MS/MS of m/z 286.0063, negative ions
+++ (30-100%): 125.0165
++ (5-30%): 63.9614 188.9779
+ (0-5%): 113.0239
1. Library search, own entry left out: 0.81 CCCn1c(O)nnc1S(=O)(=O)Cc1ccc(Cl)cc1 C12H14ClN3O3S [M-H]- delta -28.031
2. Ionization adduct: [M-H]-
3. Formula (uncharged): C10H10ClN3O3S
4. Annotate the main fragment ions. 188.9779 C7H6ClO2S-; 125.0165 C7H6Cl-; 63.9614 O2S-
5. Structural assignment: Cn1c(O)nnc1S(=O)(=O)Cc1ccc(Cl)cc1
6. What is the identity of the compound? 5-[(4-chlorophenyl)methanesulfonyl]-4-methyl-4H-1,2,4-triazol-3-ol
7. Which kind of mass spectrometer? Bruker timsTOF Pro 2
8. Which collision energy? 40 eV
9. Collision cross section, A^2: 158.2
